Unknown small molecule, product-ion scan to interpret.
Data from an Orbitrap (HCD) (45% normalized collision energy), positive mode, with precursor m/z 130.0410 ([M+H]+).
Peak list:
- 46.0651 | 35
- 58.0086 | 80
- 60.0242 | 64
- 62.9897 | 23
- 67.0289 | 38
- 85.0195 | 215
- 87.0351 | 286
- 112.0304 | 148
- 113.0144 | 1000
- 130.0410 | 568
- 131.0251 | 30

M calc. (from [M+H]+): 130.0410 - 1.0073 = 129.0337 Da
One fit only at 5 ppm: C4H4FN3O (error -0.9 ppm, ring plus double bond equivalents 4).
Given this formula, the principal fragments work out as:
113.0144 C4H2FN2O+, loss of ammonia (H3N)
112.0304 C4H3FN3+, loss of water (H2O)
87.0351 C3H4FN2+, loss of CHNO
85.0195 C3H2FN2+, loss of CH3NO
67.0289 C3H3N2+, loss of CH2FNO
Product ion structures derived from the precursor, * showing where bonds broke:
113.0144 *c1[nH]c(=O)ncc1F
The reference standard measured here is 5-Fluorocytosine, C4H4FN3O, Nc1[nH]c(=O)ncc1F.
Compound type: Organoheterocyclic compounds > Diazines > Pyrimidines and pyrimidine derivatives
